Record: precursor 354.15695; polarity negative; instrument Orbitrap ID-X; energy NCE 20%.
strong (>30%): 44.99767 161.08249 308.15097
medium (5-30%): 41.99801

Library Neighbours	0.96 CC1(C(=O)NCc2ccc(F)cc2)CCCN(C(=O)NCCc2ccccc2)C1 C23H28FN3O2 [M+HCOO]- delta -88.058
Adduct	[M+HCOO]-
Neutral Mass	309.1590
Formula	C17H19N5O
Diagnostic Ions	41.99801 = cyanate
Smiles	CCc1nc2c(NC(=O)NCCc3ccccc3)cccn2n1
Name	3-{2-ETHYL-[1,2,4]TRIAZOLO[1,5-A]PYRIDIN-8-YL}-1-(2-PHENYLETHYL)UREA
